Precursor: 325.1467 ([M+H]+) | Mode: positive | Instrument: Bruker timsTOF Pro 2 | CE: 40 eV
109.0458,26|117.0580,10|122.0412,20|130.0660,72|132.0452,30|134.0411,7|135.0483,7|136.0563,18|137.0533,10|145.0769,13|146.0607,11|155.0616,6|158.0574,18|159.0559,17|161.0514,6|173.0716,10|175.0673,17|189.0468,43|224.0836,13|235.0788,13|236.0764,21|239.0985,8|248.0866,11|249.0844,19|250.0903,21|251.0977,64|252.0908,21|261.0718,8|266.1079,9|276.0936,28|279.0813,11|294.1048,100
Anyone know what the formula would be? C18H17FN4O
Compound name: 1-(4-fluorophenyl)-N-{3-[(methylamino)methyl]phenyl}-1H-pyrazole-3-carboxamide
In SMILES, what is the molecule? CNCc1cccc(NC(=O)c2ccn(-c3ccc(F)cc3)n2)c1
